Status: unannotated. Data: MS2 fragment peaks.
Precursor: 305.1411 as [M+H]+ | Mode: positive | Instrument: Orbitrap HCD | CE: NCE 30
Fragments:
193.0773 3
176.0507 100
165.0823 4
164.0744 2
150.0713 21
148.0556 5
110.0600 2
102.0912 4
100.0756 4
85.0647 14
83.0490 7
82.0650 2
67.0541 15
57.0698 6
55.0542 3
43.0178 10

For [M+H]+ the neutral molecule weighs 305.1411 - 1.0073 = 304.1338.
Formula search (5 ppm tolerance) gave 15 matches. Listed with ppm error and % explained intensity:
C7H19ClF2N8O -0.1 ppm, 83%
C15H17FN4O2 +0.9 ppm, 100%
C12H18F2N4O3 -2.9 ppm, 46%
C10H18ClFN8 +3.7 ppm, 77%
C13H22FN2O3P -4.6 ppm, 46%
The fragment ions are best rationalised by C15H17FN4O2 (delta +0.9 ppm, RDBE 9).
So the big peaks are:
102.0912 C5H12NO+, loss of C10H6FN3O
100.0756 C5H10NO+, loss of C10H8FN3O
85.0647 C5H9O+, loss of C10H9FN4O
83.0490 C5H7O+, loss of C10H11FN4O
67.0541 C5H7+, loss of C10H11FN4O2
57.0698 C4H9+, loss of C11H9FN4O2; butyl cation
43.0178 C2H3O+, loss of C13H15FN4O
Cleavage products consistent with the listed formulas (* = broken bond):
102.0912 *NCC1CCCO1
100.0756 *NCC1CCCO1
85.0647 *CC1CCCO1
83.0490 *CC1CCCO1
The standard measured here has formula C15H17FN4O2 and structure Cc1cc(F)ccc1-n1cc(C(=O)NCC2CCCO2)nn1.
Stereochemistry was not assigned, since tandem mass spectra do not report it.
